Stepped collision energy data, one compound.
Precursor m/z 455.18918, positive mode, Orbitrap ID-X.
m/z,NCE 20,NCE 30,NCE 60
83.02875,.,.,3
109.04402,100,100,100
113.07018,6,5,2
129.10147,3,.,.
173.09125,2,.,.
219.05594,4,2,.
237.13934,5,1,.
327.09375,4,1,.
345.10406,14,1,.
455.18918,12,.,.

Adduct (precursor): [M+H]+
Molecular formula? C24H24F2N4O3
Candidate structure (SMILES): CC(=O)N1CCN(C(=O)c2cn(Cc3ccc(F)cc3)nc2OCc2ccc(F)cc2)CC1
